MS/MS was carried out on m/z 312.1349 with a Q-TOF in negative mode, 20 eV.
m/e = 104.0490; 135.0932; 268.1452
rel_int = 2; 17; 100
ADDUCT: [M-H]-
FORMULA: C17H19N3O3
FRAGMENTS: 268.1452 C16H18N3O-, 135.0932 C8H11N2-
NEUTRAL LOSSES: CO2 (carbon dioxide) to 268.1452
SMILES: O=C(NC(C(=O)O)c1ccccc1)c1ccn(C2CCCC2)n1
